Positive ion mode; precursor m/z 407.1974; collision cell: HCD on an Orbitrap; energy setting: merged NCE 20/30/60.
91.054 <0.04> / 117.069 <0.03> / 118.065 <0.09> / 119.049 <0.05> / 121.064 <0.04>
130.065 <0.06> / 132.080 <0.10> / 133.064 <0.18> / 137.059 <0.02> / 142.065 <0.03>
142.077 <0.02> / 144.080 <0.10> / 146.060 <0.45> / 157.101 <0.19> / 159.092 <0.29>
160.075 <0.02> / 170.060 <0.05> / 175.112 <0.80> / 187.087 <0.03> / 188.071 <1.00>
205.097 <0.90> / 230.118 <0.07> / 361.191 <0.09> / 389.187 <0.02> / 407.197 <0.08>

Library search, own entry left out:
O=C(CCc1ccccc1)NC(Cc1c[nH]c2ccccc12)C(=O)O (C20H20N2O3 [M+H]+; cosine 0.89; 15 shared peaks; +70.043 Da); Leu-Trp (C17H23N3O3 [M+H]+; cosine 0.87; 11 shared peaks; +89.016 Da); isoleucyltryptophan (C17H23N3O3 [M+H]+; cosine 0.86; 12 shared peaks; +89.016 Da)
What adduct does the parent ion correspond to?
[M+H]+
Give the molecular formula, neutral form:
C24H26N2O4
Diagnostic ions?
159.092 = tryptophan immonium
Likely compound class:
Organic acids and derivatives / Carboxylic acids and derivatives
What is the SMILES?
CC1(C)CCc2cc(CC(=O)NC(Cc3c[nH]c4ccccc34)C(=O)O)ccc2O1
